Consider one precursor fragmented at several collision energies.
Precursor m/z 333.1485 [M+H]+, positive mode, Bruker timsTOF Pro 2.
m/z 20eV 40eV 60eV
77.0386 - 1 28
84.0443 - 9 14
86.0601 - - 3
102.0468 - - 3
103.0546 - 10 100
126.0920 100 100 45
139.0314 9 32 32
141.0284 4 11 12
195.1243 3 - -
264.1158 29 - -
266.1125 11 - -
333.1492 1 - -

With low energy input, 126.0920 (C7H12NO+) is the prominent product ion; with high energy input, 103.0546 (C8H7+) is.
- Molecular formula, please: C17H21ClN4O
- Write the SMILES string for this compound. CC(c1ccc(Cl)cc1)N(C(=O)CCCn1cncn1)C1CC1
- What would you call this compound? N-[1-(4-chlorophenyl)ethyl]-N-cyclopropyl-4-(1H-1,2,4-triazol-1-yl)butanamide
